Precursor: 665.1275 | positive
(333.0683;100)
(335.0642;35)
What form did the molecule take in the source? [2M+H]+. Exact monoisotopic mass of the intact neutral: 332.0598. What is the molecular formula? C13H17ClN2O4S. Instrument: Bruker timsTOF Pro 2. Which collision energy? 20 eV. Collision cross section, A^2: 238.6.
